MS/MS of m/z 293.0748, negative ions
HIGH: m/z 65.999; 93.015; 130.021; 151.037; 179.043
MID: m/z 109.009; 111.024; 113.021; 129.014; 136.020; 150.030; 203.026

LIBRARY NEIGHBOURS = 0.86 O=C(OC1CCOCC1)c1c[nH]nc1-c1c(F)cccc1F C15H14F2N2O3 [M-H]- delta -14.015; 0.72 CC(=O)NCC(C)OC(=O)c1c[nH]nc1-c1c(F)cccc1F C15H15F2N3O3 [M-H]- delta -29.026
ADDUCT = [M-H]-
FORMULA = C14H12F2N2O3
FRAGMENTS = 203.026 C10H4FN2O2-, 179.043 C9H5F2N2-, 113.021 C6H3F2-
NAME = oxolan-3-yl 3-(2,6-difluorophenyl)-1H-pyrazole-4-carboxylate
SMILES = C1OCCC1OC(=O)c1c[nH]nc1-c1c(F)cccc1F
INSTRUMENT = Bruker timsTOF Pro 2
COLLISION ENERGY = 60 eV
CCS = 162.3
